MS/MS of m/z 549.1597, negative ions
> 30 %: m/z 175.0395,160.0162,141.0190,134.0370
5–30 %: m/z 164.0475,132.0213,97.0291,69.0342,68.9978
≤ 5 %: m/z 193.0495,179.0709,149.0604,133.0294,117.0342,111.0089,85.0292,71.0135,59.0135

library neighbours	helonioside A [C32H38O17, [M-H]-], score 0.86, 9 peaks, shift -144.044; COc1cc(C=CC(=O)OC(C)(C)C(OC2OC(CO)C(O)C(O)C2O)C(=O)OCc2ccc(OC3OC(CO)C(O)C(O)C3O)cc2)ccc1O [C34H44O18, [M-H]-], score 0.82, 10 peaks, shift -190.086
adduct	[M-H]-
neutral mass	550.1686
formula	C26H30O13
fragments	175.0395 C10H7O3-, 160.0162 C9H4O3-, 134.0370 C8H6O2-
rdbe	12
smiles	C=CC1C(OC2OC(CO)C(O)C(OC(=O)C=Cc3ccc(O)c(OC)c3)C2O)OC=C2C(=O)OCCC21O
instrument	Orbitrap ID-X
collision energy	NCE 60%
